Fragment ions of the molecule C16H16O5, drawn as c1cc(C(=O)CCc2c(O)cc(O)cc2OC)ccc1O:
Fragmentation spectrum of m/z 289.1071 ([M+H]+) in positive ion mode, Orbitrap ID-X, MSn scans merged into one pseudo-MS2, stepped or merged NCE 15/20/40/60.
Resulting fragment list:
#Peak m/z | rel. int.
41.039 | 11
43.018 | 12
55.018 | 29
65.038 | 11
67.054 | 43
68.997 | 39
77.038 | 4
95.049 | 25
103.054 | 13
123.044 | 15
131.049 | 5
139.039 | 4
141.055 | 14
149.060 | 28
153.055 | 100
